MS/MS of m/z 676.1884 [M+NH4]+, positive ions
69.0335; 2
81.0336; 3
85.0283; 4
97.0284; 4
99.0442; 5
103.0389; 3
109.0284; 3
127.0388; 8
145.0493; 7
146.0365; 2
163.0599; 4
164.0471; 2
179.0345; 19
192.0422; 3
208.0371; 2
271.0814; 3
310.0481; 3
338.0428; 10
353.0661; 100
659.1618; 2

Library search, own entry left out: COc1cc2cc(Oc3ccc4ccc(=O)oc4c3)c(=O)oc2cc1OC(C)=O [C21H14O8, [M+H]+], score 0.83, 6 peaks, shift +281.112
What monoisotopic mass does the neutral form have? 658.1534
Give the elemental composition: C31H30O16
Ion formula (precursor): C31H34NO16+
MS2 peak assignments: 353.0661 C19H13O7+, 179.0345 C9H7O4+, 163.0599 C6H11O5+, 145.0493 C6H9O4+, 127.0388 C6H7O3+, 99.0442 C5H7O2+, 97.0284 C5H5O2+, 85.0283 C4H5O2+
Which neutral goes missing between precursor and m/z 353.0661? C12H21NO9
Translate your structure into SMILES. COc1cc2cc(Oc3ccc4ccc(=O)oc4c3)c(=O)oc2cc1OC1OC(COC(=O)CC(C)(O)CC(=O)O)C(O)C(O)C1O
Structure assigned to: HY-N8128
Source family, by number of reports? Thymelaeaceae
Instrument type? Orbitrap ID-X
Which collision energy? merged NCE 15/20/60
